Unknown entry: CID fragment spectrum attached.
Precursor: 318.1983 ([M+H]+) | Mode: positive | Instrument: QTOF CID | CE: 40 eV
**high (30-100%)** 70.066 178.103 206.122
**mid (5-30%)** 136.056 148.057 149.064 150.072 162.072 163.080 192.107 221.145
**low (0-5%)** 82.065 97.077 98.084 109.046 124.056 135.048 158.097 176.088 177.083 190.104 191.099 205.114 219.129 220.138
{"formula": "C18H24FN3O", "smiles": "CC(NCc1ccco1)c1cc(F)ccc1N1CCN(C)CC1"}
